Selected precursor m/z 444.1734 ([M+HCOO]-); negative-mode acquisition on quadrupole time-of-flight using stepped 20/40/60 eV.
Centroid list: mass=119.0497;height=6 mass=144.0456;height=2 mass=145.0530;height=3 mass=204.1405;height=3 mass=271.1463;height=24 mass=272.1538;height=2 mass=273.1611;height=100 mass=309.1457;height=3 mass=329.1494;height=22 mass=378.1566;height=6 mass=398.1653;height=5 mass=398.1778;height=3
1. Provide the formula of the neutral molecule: C19H24F3N3O3
2. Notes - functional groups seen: amide, lactam, benzene ring, trifluoromethyl
3. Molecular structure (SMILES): CCCN(CCC)C(=O)c1cccc(C(=O)N2CC(=O)N(CC(F)(F)F)C2)c1
